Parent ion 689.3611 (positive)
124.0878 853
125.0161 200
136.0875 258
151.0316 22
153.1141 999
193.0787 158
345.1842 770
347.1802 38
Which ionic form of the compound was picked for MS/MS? [2M+H]+
Based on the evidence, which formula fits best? C19H25ClN4
Determine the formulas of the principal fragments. 345.1842 C19H26ClN4+; 153.1141 C7H13N4+; 136.0875 C7H10N3+; 125.0161 C7H6Cl+; 124.0878 C6H10N3+
What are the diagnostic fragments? 125.0161 = chlorobenzyl
Annotation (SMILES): Clc1cccc(C(NCc2nnc3n2CCCC3)C2CCCC2)c1
Instrument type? Bruker timsTOF Pro 2
Which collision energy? 60 eV
CCS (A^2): 260.7
